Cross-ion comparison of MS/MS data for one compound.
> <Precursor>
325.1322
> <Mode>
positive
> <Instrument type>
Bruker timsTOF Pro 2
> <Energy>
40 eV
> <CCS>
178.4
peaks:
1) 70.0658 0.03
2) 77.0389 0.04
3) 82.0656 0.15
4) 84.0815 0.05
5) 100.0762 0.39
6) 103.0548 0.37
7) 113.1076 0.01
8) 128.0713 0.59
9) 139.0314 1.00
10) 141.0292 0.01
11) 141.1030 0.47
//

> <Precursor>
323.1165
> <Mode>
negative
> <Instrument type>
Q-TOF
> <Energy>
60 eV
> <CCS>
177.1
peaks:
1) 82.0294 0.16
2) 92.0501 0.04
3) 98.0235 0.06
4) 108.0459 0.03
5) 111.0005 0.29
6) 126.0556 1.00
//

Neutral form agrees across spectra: 324.1249 from 325.1322 as [M+H]+, 324.1238 from 323.1165 as [M-H]-.
Which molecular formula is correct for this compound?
C16H21ClN2O3
Key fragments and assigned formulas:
from the [M+H]+ precursor, 141.1030 C7H13N2O+; 139.0314 C8H8Cl+; 128.0713 C6H10NO2+; 103.0548 C8H7+; 100.0762 C5H10NO+
SMILES:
CC(c1ccc(Cl)cc1)N(C)C(=O)CN1CCCC1C(=O)O
